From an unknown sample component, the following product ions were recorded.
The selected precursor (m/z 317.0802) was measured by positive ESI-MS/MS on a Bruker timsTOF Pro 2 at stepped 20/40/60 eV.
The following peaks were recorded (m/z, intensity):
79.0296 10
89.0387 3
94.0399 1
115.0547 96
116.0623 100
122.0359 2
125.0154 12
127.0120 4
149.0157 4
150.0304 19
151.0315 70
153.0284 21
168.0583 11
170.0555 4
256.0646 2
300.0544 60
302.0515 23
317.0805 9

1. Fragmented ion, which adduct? [M+H]+
2. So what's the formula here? C15H13ClN4O2
3. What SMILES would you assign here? NC(=O)c1nccnc1C(=O)NC1CC1c1cccc(Cl)c1
